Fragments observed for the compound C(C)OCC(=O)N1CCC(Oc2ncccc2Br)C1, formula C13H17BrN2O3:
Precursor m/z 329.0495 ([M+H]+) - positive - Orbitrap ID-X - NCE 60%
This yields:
productMz = 41.0384; abundance = 0.049
productMz = 55.0539; abundance = 0.122
productMz = 56.0492; abundance = 0.048
productMz = 59.0488; abundance = 0.582
productMz = 68.0491; abundance = 0.082
productMz = 70.0648; abundance = 0.341
productMz = 82.0648; abundance = 0.314
productMz = 84.0804; abundance = 1.000
productMz = 98.0961; abundance = 0.141
productMz = 110.0597; abundance = 0.065
productMz = 173.9550; abundance = 0.623
productMz = 182.0925; abundance = 0.098
